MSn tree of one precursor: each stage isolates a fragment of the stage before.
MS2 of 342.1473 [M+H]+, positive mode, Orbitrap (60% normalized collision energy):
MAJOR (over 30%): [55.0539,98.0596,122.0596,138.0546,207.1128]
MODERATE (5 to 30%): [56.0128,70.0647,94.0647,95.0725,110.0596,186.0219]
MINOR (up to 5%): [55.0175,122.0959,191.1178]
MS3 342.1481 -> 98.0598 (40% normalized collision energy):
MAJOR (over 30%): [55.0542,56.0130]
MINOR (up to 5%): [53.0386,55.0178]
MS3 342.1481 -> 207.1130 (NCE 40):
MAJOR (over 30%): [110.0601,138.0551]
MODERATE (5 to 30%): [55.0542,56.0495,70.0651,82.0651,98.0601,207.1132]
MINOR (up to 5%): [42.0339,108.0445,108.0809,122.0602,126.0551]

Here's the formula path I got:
C15H24N3O4S+ -(C10H16N2O3S)-> C5H8NO+
formula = C15H23N3O4S
name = 4-{[1,2-DIMETHYL-5-(PYRROLIDINE-1-CARBONYL)-1H-PYRROL-3-YL]SULFONYL}MORPHOLINE
smiles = Cc1c(S(=O)(=O)N2CCOCC2)cc(C(=O)N2CCCC2)n1C
